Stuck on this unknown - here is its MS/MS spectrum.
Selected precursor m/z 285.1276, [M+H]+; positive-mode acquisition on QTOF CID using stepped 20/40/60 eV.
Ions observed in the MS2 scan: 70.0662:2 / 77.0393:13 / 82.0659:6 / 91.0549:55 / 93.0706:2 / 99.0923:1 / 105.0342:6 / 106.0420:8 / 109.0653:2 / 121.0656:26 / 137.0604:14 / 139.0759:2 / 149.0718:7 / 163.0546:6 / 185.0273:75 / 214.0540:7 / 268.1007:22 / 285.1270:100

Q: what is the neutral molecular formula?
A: C13H20N2O3S
Q: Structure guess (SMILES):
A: COc1ccc(S(=O)(=O)N2CCC(CN)C2)cc1C
